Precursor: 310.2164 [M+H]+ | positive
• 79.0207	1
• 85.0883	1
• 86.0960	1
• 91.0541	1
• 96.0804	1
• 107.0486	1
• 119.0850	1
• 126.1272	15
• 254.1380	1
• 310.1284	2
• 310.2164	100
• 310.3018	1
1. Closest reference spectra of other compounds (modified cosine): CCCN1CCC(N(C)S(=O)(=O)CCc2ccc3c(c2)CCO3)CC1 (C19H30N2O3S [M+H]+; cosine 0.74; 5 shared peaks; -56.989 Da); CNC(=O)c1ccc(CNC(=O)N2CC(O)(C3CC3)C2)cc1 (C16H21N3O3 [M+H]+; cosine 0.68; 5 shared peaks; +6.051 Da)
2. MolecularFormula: C21H27NO
3. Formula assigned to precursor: C21H28NO+
4. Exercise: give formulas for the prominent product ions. 126.1272 C8H16N+
5. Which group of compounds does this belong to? Benzenoids > Benzene and substituted derivatives > Diphenylmethanes
6. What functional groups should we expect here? tertiary amine; benzene ring; piperidine
7. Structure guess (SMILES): CC(COc1ccccc1Cc1ccccc1)N1CCCCC1
8. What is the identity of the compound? Benproperine
9. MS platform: Orbitrap ID-X
10. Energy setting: NCE 20
